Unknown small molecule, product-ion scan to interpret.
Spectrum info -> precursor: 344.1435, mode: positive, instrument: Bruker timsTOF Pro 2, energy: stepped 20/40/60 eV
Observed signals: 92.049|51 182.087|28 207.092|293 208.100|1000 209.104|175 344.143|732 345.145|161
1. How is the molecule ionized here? [M+H]+
2. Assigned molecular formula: C18H21N3O2S
3. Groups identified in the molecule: sulfonamide, benzene ring, pyridine, imidazole
4. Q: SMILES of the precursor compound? CCN(CC)S(=O)(=O)c1ccc(-c2cn3ccc(C)cc3n2)cc1
